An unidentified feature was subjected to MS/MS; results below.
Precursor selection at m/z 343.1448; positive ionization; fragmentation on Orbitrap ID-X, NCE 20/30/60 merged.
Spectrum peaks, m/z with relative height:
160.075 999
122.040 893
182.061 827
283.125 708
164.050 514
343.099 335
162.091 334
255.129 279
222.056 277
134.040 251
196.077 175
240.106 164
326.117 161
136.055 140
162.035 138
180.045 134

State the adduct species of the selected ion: [M+NH4]+
Computed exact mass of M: 325.1096
What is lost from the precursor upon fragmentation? H3N (ammonia from the adduct) to 326.117
Formula: C14H19N3O4S
Rings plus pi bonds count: 7
What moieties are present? sulfonamide; piperidine; furan
Q: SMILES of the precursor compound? CCc1nnc(-c2ccc(S(=O)(=O)N3CCCC(C)C3)o2)o1
Substance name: 1-{[5-(5-ETHYL-1,3,4-OXADIAZOL-2-YL)FURAN-2-YL]SULFONYL}-3-METHYLPIPERIDINE
